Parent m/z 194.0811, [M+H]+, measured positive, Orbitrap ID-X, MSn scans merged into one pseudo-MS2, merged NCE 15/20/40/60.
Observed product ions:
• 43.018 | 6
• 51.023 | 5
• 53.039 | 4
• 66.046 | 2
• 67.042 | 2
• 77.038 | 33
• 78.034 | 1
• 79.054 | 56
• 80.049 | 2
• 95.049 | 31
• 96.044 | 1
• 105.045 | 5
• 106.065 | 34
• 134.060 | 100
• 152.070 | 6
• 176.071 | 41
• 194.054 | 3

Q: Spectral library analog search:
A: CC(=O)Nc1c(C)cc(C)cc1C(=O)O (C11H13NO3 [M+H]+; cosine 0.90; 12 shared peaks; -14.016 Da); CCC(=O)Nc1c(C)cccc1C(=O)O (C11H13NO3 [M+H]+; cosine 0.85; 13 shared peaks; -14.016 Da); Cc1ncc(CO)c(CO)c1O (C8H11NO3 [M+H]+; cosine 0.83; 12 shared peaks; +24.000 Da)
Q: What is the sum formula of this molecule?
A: C10H11NO3
Q: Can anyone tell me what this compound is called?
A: 2-Acetamido-3-methylbenzoic acid
Q: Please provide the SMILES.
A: CC(=O)Nc1c(C)cccc1C(=O)O
